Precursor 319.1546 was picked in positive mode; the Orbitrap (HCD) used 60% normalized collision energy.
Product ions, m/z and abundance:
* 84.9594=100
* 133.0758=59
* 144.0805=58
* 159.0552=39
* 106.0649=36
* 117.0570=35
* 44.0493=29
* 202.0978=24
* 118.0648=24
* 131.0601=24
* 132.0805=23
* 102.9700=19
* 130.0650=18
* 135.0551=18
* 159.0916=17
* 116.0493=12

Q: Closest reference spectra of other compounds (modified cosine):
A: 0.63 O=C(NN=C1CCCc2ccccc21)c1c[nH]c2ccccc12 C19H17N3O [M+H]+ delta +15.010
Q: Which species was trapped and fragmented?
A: [M+H]+
Q: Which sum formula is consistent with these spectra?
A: C19H18N4O
Q: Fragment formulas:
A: 159.0552 C9H7N2O+, 144.0805 C10H10N+, 133.0758 C8H9N2+, 117.0570 C8H7N+, 44.0493 C2H6N+
Q: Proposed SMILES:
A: O=C(NCCn1ccc2ccccc21)Nc1c[nH]c2ccccc12
